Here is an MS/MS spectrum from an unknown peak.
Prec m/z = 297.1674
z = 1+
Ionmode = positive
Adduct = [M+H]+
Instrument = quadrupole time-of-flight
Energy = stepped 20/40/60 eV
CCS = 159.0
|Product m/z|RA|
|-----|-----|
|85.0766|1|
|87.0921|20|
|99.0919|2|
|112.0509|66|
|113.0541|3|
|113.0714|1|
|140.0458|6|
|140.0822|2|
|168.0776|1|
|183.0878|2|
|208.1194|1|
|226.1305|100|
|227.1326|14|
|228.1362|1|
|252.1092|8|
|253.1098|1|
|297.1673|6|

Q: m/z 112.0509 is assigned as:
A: C4H6N3O+
Q: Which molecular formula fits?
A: C12H20N6O3
Q: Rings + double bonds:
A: 6
Q: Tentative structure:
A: N(CC)C(=O)N1CCN(C(=O)Cn2ncn(C)c2=O)CC1
